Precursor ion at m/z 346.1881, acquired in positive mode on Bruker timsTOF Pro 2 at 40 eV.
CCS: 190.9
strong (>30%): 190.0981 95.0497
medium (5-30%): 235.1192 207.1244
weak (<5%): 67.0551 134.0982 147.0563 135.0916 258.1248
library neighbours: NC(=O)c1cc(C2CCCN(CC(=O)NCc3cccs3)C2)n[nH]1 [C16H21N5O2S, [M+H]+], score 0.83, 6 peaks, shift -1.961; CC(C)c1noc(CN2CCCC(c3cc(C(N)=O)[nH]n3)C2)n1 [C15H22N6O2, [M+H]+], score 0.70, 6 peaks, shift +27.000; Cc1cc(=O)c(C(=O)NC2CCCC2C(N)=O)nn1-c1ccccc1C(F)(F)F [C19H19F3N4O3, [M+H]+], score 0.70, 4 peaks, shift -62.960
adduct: [M+H]+
candidate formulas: C17H23N5O3 (+2.1 ppm), C9H28ClN9OS (-5.2 ppm), C13H29ClFN3O4 (-6.5 ppm); 37 CHNOPSFCl formulas within 10 ppm
formula: C17H23N5O3
precursor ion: C17H24N5O3+
smiles: CC(NC(=O)CN1CCCC(c2cc(C(N)=O)[nH]n2)C1)c1ccco1
